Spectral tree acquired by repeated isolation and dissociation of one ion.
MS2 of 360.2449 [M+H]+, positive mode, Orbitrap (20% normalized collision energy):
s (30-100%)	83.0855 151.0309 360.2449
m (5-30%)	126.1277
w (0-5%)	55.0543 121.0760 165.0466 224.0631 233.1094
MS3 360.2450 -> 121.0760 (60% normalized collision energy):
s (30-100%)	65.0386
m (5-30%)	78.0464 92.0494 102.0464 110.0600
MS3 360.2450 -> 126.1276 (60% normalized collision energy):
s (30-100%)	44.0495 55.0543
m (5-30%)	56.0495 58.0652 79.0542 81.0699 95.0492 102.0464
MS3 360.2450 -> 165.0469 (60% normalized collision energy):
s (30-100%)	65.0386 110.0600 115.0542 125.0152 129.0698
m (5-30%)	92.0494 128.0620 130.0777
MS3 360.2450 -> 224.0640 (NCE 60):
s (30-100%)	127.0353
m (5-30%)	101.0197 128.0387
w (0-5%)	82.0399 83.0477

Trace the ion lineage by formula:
C23H35ClN+ -(C15H19Cl)-> C8H16N+
C23H35ClN+ -(C13H25N)-> C10H10Cl+
What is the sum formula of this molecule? C23H34ClN
What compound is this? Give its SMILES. CCN(CC=Cc1ccc(C2CCCCC2)c(Cl)c1)C1CCCCC1
